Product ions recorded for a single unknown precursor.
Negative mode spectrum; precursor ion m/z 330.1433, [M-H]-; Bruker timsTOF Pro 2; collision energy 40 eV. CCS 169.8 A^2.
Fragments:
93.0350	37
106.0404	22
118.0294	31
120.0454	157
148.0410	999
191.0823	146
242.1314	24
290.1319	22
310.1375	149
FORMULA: C15H20F3N3O2
SMILES: O=C(NCc1cccc(O)c1)N1CCCN(CC(F)(F)F)CC1
NAME: N-[(3-hydroxyphenyl)methyl]-4-(2,2,2-trifluoroethyl)-1,4-diazepane-1-carboxamide
